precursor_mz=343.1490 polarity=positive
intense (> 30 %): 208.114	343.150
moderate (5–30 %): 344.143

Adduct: [M+H]+
Formula: C16H23FN2O3S
Fragments: 208.114 C12H15FNO+
Groups: amide; sulfone; tertiary amine; benzene ring; aryl fluoride
Smiles: CC(Cc1ccccc1F)C(=O)NCCN1CCS(=O)(=O)CC1
Instrument: Bruker timsTOF Pro 2
Collision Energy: 20 eV
Ccs: 175.2
